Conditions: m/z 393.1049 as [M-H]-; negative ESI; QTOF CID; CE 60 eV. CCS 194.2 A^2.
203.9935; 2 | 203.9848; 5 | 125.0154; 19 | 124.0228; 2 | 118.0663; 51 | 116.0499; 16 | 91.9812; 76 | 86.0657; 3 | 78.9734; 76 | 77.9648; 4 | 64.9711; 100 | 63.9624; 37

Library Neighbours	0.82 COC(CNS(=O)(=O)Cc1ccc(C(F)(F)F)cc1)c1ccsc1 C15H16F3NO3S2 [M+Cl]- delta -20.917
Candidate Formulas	C19H23ClN2O3S (+1.0 ppm), C16H21ClF2N2O5 (+3.7 ppm), C12H28ClN2O6PS (+7.0 ppm), C14H21Cl2FN6O2 (+8.8 ppm); 186 CHNOPSFCl formulas within 10 ppm
Formula	C19H23ClN2O3S
Fragments	118.0663 C8H8N-; 91.9812 CH2NO2S-; 78.9734 HNO2S-; 64.9711 HO2S-; 63.9624 O2S-
Smiles	O=S(=O)(Cc1cccc(Cl)c1)NCC(c1ccccc1)N1CCOCC1
